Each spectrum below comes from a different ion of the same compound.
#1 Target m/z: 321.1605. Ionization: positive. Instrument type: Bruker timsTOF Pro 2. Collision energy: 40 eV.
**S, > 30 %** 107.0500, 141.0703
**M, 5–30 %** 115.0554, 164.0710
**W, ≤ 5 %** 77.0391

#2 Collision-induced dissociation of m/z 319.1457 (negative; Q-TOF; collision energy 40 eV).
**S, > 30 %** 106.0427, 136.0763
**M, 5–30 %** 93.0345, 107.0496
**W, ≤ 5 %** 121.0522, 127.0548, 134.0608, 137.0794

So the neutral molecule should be 320.1532 from 321.1605 as [M+H]+; 320.1530 from 319.1457 as [M-H]-.
- Which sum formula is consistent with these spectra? C20H20N2O2
- Note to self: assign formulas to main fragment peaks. from the [M-H]- precursor, 136.0763 C8H10NO-, 134.0608 C8H8NO-, 127.0548 C10H7-, 106.0427 C7H6O-, 93.0345 C6H5O-
- SMILES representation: CN(Cc1cccc(O)c1)C(=O)NCc1cccc2ccccc12
